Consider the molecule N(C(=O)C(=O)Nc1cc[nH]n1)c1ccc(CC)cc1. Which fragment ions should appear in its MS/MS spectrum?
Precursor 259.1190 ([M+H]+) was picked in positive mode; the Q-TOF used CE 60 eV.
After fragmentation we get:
| Ion m/z | intensity | label |
| :-: | :-: | :-: |
| 110.0358 | 1.00 | C4H4N3O+ |
| 77.0391 | 0.91 | C6H5+ |
| 82.0402 | 0.77 | C3H4N3+ |
| 84.0560 | 0.33 | C3H6N3+ |
| 93.0705 | 0.31 | C7H9+ |
| 91.0548 | 0.29 | C7H7+ |
| 79.0545 | 0.26 | C6H7+ |
| 103.0549 | 0.24 | C8H7+ |
| 93.0581 | 0.21 | C6H7N+ |
| 120.0816 | 0.11 | C8H10N+ |
| 105.0714 | 0.08 | C8H9+ |
| 118.0652 | 0.06 | C8H8N+ |
| 80.0497 | 0.05 |  |
| 69.0085 | 0.05 | C2HN2O+ |
| 94.0410 | 0.05 | C4H4N3+ |
| 67.0296 | 0.04 | C3H3N2+ |
| 92.0510 | 0.04 | C6H6N+ |
| 83.0237 | 0.02 |  |
| 105.0581 | 0.02 | C7H7N+ |
